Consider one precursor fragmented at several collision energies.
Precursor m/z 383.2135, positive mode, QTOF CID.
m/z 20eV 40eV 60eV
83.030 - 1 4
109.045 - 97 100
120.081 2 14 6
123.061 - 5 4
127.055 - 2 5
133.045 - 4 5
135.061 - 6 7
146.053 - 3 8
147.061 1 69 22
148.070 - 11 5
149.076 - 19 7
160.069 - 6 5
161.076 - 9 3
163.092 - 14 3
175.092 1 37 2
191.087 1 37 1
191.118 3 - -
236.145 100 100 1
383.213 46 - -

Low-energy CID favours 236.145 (C14H19FNO+), whereas high-energy CID favours 109.045 (C7H6F+).
Ion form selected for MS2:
[M+H]+
What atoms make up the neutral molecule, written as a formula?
C23H27FN2O2
Report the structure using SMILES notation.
CC(NCC1(c2ccc(F)cc2)CCOCC1)C(=O)N1CCc2ccccc21
Putative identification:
1-(2,3-dihydro-1H-indol-1-yl)-2-({[4-(4-fluorophenyl)oxan-4-yl]methyl}amino)propan-1-one
